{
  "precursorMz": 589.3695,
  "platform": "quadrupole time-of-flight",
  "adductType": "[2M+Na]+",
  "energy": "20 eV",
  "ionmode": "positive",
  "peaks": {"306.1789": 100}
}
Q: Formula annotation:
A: C14H25N3O3
